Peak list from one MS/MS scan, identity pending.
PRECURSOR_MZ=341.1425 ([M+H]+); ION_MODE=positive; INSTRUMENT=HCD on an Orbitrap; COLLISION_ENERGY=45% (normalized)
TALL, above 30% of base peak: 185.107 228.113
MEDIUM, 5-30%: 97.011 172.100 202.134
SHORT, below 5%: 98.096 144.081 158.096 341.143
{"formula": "C18H20N4OS", "groups": "urea; benzene ring; thiophene; pyrazole", "smiles": "c1ccc(CNC(=O)NCCc2ccc(-c3ccnn3C)cc2)s1"}
